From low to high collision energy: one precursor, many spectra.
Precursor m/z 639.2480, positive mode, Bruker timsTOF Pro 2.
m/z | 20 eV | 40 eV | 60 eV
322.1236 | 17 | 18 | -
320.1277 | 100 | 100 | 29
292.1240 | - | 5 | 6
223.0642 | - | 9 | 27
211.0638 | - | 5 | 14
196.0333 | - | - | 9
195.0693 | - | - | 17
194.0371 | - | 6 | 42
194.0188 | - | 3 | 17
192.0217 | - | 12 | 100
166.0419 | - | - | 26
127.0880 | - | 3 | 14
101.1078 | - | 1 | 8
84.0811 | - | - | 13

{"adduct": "[2M+H]+", "formula": "C15H18ClN5O", "smiles": "Cc1c(C(=O)N2CCC(CN)C2)nnn1-c1ccccc1Cl"}
